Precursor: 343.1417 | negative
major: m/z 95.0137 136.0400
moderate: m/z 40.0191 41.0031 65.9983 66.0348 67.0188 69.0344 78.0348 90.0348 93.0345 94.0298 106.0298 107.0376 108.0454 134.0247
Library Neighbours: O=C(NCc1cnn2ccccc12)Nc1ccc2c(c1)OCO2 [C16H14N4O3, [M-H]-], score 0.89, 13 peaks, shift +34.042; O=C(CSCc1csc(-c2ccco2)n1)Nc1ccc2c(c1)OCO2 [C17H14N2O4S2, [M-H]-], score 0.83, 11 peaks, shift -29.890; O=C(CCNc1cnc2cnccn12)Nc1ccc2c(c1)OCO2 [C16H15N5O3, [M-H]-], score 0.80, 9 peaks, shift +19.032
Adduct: [M-H]-
Neutral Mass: 344.1485
Formula: C17H20N4O4
Precursor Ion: C17H19N4O4-
Fragments: 136.0400 C7H6NO2-, 108.0454 C6H6NO-, 65.9983 C3NO-
Smiles: Cc1noc(C2(NC(=O)Nc3ccc4c(c3)OCO4)CCCCC2)n1
Instrument: Orbitrap ID-X, MSn scans merged into one pseudo-MS2
Collision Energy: stepped or merged NCE 20/30/40/60
